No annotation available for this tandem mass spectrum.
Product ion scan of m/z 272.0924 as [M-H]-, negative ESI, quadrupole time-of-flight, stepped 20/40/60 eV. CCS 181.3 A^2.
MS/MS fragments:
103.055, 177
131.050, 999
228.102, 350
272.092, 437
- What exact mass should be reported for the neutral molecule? 273.1001
- Parent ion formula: C15H14NO4-
- Which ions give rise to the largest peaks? 228.102 C14H14NO2-; 131.050 C9H7O-; 103.055 C8H7-
- Ion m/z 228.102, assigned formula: C14H14NO2-
- Detected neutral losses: CO2 (carbon dioxide) to 228.102
- Elemental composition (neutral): C15H15NO4
- Compute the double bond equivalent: 9
- Functional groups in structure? carboxylic acid; amide; benzene ring; pyrrolidine; furan
- Candidate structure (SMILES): Cc1c(C(=O)N2CCC(C(=O)O)C2)oc2ccccc12
- Name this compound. 1-(3-methyl-1-benzofuran-2-carbonyl)pyrrolidine-3-carboxylic acid
